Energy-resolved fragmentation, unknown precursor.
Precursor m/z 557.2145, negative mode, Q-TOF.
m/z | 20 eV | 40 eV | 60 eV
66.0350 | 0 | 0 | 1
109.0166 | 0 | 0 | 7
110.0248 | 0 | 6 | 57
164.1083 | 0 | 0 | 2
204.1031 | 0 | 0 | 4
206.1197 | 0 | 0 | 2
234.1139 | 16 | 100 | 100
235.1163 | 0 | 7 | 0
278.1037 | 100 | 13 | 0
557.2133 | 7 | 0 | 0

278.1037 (C14H16NO5-) dominates at low energy and 234.1139 (C13H16NO3-) at high energy.
1. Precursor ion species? [2M-H]-
2. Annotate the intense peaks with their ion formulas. 278.1037 C14H16NO5-, 234.1139 C13H16NO3-, 110.0248 C5H4NO2-
3. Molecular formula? C14H17NO5
4. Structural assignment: O=C(O)c1ccc(C(=O)NC2CCCC3OCCC23)o1
5. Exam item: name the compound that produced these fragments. 5-[(octahydro-1-benzofuran-4-yl)carbamoyl]furan-2-carboxylic acid
